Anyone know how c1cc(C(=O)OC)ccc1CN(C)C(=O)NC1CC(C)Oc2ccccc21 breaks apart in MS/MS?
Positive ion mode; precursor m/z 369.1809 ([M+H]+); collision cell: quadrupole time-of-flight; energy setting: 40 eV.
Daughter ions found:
91.0548:62[C7H7+] 107.0499:3[C7H7O+] 119.0863:15[C9H11+] 121.0658:8[C8H9O+] 129.0709:6[C10H9+] 147.0812:100[C10H11O+] 149.0606:39[C9H9O2+] 223.1088:4[C11H15N2O3+]
